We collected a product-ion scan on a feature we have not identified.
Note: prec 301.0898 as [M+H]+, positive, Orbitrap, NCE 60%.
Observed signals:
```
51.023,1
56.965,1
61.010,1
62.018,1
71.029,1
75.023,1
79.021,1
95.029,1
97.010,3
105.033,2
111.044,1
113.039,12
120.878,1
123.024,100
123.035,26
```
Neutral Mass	300.0823
Precursor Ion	C15H11F2N4O+
Fragments	123.024 C7H4FO+
Formula	C15H10F2N4O
Rdbe	12
Groups	aniline nitrogen, benzene ring, aryl fluoride
Name	1-(4-fluorobenzoyl)-3-(4-fluorophenyl)-1H-1,2,4-triazol-5-amine
Smiles	Nc1nc(-c2ccc(F)cc2)nn1C(=O)c1ccc(F)cc1
